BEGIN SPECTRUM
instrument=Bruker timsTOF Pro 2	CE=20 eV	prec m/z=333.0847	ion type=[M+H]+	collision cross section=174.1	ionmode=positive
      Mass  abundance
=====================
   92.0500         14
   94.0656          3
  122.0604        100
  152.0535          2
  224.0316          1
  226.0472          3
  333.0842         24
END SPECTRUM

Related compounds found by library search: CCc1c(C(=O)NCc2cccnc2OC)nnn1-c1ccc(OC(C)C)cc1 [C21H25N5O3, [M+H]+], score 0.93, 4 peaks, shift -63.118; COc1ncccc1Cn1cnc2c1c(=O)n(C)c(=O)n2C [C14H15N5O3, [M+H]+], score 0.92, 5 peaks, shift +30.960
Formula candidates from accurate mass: C10H20O10S (-0.9 ppm), C15H16N4OS2 (+2.6 ppm), C9H18F2N4O3S2 (-4.3 ppm), C11H16N4O6S (-4.9 ppm); 94 CHNOPSFCl formulas within 10 ppm
What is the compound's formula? C15H16N4OS2
Q: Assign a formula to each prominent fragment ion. 226.0472 C9H12N3S2+; 122.0604 C7H8NO+; 94.0656 C6H8N+; 92.0500 C6H6N+
Give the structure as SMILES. CCn1c(SCc2cccnc2OC)nnc1-c1cccs1
